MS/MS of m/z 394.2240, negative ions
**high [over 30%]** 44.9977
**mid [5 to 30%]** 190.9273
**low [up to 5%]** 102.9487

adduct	[M+HCOO]-
candidate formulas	C20H31NO4 (+1.4 ppm), C13H28F5N5 (-2.0 ppm), C18H33F2NOS (+2.0 ppm), C15H32ClN5O2 (+3.8 ppm); 9 CHNOPSFCl formulas within 5 ppm
formula	C20H31NO4
smiles	CCOc1cc(C(=O)NC2CCCCC2C)cc(OCC)c1OCC
instrument	Orbitrap ID-X
collision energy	stepped or merged NCE 15/20/60
